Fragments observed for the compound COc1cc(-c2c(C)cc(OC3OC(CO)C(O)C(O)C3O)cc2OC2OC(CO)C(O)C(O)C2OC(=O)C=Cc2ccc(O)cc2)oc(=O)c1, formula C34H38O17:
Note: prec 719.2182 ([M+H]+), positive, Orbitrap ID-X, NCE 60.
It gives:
mz: [65.0385,69.0333,91.0541,99.0440,119.0490,125.0232,147.0439,151.0389,207.0653,231.0654,249.0758]
relInt: [2,10,13,2,27,4,100,33,9,2,14]
